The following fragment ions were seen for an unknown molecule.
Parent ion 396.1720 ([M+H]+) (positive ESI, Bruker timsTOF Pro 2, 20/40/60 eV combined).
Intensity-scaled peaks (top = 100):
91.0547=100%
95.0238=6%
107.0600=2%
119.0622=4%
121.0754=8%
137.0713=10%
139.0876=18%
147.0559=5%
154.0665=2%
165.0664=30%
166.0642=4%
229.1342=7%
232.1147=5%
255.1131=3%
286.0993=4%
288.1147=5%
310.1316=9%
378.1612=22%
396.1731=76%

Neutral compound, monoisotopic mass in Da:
395.1645
Annotated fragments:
378.1612 C22H21FN3O2+; 310.1316 C21H16N3+; 288.1147 C15H15FN3O2+; 165.0664 C8H9N2O2+; 137.0713 C7H9N2O+; 121.0754 C7H9N2+; 95.0238 C4H3N2O+; 91.0547 C7H7+
Losses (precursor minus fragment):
H2O (water) to 378.1612
Are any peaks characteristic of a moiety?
91.0547 = benzyl/tropylium
Which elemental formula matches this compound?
C22H22FN3O3
Double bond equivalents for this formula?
13
What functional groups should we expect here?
amide, methoxy, benzene ring, pyrazole, aryl fluoride
Structure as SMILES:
COc1ccc(NC(=O)C2CCOC2c2ccnn2Cc2ccccc2)cc1F
